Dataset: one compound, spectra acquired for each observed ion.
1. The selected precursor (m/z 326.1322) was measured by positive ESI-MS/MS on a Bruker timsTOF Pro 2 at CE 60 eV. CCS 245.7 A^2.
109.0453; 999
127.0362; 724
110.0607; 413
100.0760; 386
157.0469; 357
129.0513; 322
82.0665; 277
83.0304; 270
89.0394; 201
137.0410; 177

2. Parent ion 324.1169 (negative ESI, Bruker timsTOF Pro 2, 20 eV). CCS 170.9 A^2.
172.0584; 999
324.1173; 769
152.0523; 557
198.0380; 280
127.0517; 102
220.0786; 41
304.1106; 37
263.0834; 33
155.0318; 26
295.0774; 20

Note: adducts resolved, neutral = 325.1249 from 326.1322 as [M+H]+, 325.1242 from 324.1169 as [M-H]-.
1. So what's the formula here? C15H17F2N3O3
2. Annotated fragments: from the [M-H]- precursor, 304.1106 C15H15FN3O3-, 263.0834 C13H12FN2O3-, 198.0380 C9H6F2NO2-, 172.0584 C8H8F2NO-, 127.0517 C5H7N2O2-
3. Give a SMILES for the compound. CCc1onc(C)c1NC(=O)NCCc1c(F)cc(O)cc1F
